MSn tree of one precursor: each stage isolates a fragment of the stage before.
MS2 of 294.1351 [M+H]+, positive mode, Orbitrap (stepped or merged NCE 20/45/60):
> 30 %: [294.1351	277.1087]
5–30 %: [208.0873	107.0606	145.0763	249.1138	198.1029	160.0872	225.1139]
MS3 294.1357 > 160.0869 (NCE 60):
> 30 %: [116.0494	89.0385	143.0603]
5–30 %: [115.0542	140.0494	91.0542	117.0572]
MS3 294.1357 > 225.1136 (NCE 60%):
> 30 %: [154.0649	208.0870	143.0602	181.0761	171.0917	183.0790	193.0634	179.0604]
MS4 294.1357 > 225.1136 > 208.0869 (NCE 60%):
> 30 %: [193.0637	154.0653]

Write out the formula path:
C16H16N5O+ -(C7H6N2O)-> C9H10N3+
1. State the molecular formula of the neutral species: C16H15N5O
2. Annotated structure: c12cc(C)ccc1ncnc2N1Cc2nc(C)[nH]c(=O)c2C1
